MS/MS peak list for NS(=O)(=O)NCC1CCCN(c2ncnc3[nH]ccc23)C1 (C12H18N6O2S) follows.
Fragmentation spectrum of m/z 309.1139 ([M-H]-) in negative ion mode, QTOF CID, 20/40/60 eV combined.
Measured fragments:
strong (>30%): 228.1259 230.1418
medium (5-30%): 77.9655 132.0443 133.0518 145.0519 157.0520 171.0683 199.0991 292.0877 309.1138
weak (<5%): 91.0303 116.0259 117.0330 159.0680 201.1148
